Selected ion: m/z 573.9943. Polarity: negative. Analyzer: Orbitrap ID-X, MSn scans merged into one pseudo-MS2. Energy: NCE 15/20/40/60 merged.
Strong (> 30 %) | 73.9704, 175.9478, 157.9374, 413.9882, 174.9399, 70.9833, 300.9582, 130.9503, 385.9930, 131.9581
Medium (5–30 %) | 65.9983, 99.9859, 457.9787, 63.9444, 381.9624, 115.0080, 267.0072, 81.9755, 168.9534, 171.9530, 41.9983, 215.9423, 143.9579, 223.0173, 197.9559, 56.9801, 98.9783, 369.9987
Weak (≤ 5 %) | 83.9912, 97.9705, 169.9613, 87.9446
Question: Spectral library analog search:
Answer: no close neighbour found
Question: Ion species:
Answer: [M-H]-
Question: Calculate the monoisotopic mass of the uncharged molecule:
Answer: 575.0021
Question: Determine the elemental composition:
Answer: C17H17N7O8S4
Question: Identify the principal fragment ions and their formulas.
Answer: 175.9478 C4H2NO3S2-, 157.9374 C4NO2S2-, 131.9581 C3H2NOS2-, 130.9503 C3HNOS2-, 70.9833 C2HNS-
Question: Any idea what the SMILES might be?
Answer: COC1(NC(=O)C2SC(=C(C(N)=O)C(=O)O)S2)C(=O)N2C(C(=O)O)=C(CSc3nnnn3C)CSC21
Question: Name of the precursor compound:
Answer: cefotetan
